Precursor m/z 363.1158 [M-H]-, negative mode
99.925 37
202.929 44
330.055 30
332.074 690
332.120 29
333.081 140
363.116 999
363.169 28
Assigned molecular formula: C21H20N2O2S. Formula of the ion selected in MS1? C21H19N2O2S-. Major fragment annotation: 333.081 C20H15NO2S-, 332.074 C20H14NO2S-. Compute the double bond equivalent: 13. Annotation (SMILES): Cc1cc(O)c(-c2ccc(C(C)CN)cc2)c2c1[nH]c(=O)c1sccc12. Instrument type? Orbitrap ID-X. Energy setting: merged NCE 20/45/60.
